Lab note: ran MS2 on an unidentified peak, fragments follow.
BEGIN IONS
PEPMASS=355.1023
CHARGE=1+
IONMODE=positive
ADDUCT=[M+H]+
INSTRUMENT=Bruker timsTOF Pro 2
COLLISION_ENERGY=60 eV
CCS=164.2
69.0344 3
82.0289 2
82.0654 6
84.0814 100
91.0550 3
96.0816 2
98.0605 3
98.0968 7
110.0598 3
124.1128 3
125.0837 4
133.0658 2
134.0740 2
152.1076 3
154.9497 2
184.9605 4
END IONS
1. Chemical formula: C16H23BrN2O2
2. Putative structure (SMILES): CNC1CCCN(C(=O)CCCOc2ccccc2Br)C1
